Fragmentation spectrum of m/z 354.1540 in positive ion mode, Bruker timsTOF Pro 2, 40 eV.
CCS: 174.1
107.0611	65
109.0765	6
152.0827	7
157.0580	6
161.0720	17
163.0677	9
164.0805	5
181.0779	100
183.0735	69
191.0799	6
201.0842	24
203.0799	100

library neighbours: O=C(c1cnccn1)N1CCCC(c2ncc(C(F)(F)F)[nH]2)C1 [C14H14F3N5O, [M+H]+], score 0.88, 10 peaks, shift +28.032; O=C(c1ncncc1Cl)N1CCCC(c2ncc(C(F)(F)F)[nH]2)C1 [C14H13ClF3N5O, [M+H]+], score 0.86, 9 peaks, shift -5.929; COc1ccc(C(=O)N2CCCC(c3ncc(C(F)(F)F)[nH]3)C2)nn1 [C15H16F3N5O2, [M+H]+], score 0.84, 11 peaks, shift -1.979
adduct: [M+H]+
neutral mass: 353.1463
candidate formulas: C16H18F3N5O (+1.1 ppm), C13H20ClN9O (-3.4 ppm), C12H25Cl2N7O (-8.6 ppm); 55 CHNOPSFCl formulas within 10 ppm
formula: C16H18F3N5O
fragments: 203.0799 C9H10F3N2+; 191.0799 C8H10F3N2+; 161.0720 C9H9N2O+; 152.0827 C7H10N3O+; 109.0765 C6H9N2+
smiles: Cc1cc(C(=O)N2CCCC(c3ncc(C(F)(F)F)[nH]3)C2)nc(C)n1
